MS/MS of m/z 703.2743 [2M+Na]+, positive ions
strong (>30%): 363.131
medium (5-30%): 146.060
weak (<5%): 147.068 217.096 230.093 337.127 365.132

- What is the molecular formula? C19H20N2O4
- In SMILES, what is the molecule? COc1ccc(OCCNC(=O)C2CC(=O)Nc3ccccc32)cc1
- Proposed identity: N-[2-(4-methoxyphenoxy)ethyl]-2-oxo-1,2,3,4-tetrahydroquinoline-4-carboxamide
- Instrument: Bruker timsTOF Pro 2
- Energy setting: 60 eV
- Collision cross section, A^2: 253.0
